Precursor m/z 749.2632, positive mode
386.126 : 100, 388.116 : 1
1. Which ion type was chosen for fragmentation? [2M+Na]+
2. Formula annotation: C16H21N5O3S
3. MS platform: Bruker timsTOF Pro 2
4. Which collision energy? 20 eV
5. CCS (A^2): 256.8
